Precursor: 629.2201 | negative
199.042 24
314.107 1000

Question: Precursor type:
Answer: [2M-H]-
Question: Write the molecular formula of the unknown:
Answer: C14H21NO5S
Question: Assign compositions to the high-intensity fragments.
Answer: 314.107 C14H20NO5S-
Question: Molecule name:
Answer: 2-(N-ethyl-4-methoxy-3,5-dimethylbenzenesulfonamido)propanoic acid
Question: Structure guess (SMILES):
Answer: COc1c(C)cc(S(=O)(=O)N(CC)C(C)C(=O)O)cc1C
Question: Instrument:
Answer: Bruker timsTOF Pro 2
Question: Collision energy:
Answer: 20 eV
Question: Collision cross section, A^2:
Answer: 234.3
